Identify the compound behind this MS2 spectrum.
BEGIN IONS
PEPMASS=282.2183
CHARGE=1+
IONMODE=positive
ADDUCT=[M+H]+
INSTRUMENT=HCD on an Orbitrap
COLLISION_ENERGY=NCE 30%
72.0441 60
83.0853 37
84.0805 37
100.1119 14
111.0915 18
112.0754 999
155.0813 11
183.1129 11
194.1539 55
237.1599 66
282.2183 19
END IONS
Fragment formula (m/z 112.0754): C6H10NO+
Which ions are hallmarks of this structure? 84.0805 = tetrahydropyridinium (piperidine type)
Anyone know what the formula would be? C15H27N3O2
Molecule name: N4-cyclohexyl-N1,N1-dimethylpiperidine-1,4-dicarboxamide
Write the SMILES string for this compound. CN(C)C(=O)N1CCC(C(=O)NC2CCCCC2)CC1
